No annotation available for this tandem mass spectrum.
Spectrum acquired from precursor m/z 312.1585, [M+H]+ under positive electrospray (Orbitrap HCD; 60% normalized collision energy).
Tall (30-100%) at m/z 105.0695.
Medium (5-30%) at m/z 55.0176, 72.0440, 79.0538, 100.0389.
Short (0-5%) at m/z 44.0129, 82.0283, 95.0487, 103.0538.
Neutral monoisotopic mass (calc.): 311.1521. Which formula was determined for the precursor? C19H22NO3+. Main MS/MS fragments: 105.0695 C8H9+, 100.0389 C4H6NO2+, 72.0440 C3H6NO+. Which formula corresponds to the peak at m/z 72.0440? C3H6NO+. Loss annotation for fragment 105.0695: C11H13NO3. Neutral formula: C19H21NO3. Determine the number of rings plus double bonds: 10. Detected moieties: ester, amide, benzene ring. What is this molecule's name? 4-methylphenyl 4-oxo-4-[(1-phenylethyl)amino]butanoate. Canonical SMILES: Cc1ccc(OC(=O)CCC(=O)NC(C)c2ccccc2)cc1.
